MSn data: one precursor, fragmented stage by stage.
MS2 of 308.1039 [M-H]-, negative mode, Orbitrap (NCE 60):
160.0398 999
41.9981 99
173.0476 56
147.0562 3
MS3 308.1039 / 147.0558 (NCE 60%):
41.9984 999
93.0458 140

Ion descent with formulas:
C17H14N3O3-, minus C9H7NO2 gives C8H7N2O-
1. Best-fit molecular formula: C17H15N3O3
2. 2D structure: c1(NC(=O)C(C)N2C(=O)c3ccc(C)cc3C2=O)cccnc1
